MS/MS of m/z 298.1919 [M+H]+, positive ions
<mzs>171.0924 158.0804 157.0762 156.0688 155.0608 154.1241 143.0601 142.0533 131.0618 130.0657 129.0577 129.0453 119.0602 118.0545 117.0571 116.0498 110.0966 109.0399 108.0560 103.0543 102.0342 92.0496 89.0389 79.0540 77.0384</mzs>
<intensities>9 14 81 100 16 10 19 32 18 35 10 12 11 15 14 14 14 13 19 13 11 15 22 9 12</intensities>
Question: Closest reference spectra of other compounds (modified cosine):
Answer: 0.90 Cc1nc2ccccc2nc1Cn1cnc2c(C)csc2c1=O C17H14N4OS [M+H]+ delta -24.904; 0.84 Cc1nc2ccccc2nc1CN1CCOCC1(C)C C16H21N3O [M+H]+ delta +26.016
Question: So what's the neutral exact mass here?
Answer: 297.1841
Question: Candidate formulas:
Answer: C18H23N3O (+1.7 ppm), C10H27N5O3S (+3.9 ppm), C13H23F4N3 (+6.1 ppm), C12H28ClN3O3 (+9.1 ppm), C11H28N3O4P (+9.7 ppm); 16 CHNOPSFCl formulas within 10 ppm
Question: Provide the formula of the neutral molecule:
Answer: C18H23N3O
Question: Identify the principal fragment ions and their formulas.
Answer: 157.0762 C10H9N2+; 156.0688 C10H8N2+; 143.0601 C9H7N2+; 142.0533 C9H6N2+; 131.0618 C8H7N2+
Question: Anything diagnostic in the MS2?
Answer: 77.0384 = phenyl
Question: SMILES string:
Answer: Cc1nc2ccccc2nc1CN1CCOC2CCCCC21
Question: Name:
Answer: 4-[(3-methylquinoxalin-2-yl)methyl]-octahydro-2H-1,4-benzoxazine
Question: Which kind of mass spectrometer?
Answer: Bruker timsTOF Pro 2
Question: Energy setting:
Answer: 60 eV
Question: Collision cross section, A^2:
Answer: 172.5
